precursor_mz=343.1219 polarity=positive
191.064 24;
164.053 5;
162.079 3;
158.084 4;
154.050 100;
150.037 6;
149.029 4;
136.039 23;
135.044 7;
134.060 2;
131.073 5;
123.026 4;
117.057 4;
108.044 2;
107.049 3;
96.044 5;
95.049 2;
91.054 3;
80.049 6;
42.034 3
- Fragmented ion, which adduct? [M+H]+
- Neutral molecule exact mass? 342.1150
- Candidate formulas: C9H22N6O4S2 (+0.7 ppm), C13H23FO7S (-0.7 ppm), C17H18N4O2S (-1.2 ppm), C12H19ClN8S (+1.3 ppm), C11H21Cl2FN6O (+2.4 ppm); 36 CHNOPSFCl formulas within 5 ppm
- Which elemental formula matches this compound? C17H18N4O2S
- Proposed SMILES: Cn1cc(-c2ccc(CCNC(=O)c3cccn(C)c3=O)s2)cn1
- Which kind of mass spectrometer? Orbitrap ID-X
- Collision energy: NCE 60%
